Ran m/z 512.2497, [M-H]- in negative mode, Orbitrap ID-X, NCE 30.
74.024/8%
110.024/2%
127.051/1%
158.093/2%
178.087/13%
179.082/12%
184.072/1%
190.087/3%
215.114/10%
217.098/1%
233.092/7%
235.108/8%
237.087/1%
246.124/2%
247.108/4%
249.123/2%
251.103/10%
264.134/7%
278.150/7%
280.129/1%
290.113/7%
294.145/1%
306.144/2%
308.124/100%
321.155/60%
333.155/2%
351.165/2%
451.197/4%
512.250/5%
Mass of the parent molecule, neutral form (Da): 513.2587. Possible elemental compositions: C20H40ClN5O8 (+0.8 ppm), C26H35N5O6 (-3.4 ppm), C32H33F2N3O (-4.3 ppm), C24H37ClF5N3O (+4.8 ppm); 96 CHNOPSFCl formulas within 5 ppm. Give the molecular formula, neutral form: C26H35N5O6. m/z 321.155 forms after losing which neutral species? C11H13NO2. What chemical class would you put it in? Organic acids and derivatives > Carboxylic acids and derivatives > Amino acids, peptides, and analogues. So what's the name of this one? DAMGO. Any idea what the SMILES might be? CC(NC(=O)C(N)Cc1ccc(O)cc1)C(=O)NCC(=O)N(C)C(Cc1ccccc1)C(=O)NCCO.
